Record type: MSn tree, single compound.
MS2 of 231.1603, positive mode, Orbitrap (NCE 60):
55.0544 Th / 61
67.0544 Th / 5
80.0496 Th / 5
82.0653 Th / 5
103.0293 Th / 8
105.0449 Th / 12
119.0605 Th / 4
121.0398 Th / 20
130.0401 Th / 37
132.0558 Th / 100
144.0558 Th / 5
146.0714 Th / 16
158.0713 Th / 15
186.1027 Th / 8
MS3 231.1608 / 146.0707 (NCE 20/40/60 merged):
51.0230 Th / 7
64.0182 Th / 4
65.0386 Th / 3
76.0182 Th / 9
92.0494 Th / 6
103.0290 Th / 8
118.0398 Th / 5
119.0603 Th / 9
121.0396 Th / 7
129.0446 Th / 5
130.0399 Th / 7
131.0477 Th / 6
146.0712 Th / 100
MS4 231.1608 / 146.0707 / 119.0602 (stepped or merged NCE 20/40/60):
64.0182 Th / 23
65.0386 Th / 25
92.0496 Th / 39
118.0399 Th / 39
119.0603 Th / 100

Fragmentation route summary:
C13H19N4+, minus C5H11N gives C8H8N3+, minus CHN gives C7H7N2+
Selected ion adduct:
[M+H]+
Determine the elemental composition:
C13H18N4
Tentative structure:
C(N)CC1CCN(c2ccc(C#N)nc2)CC1
